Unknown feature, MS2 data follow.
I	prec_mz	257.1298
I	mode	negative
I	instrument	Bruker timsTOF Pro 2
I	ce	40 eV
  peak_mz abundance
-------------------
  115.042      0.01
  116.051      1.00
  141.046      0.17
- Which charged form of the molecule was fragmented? [M-H]-
- Formula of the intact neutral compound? C15H18N2O2
- Elucidated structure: COCC(NC(=O)c1c[nH]c2ccccc12)C1CC1
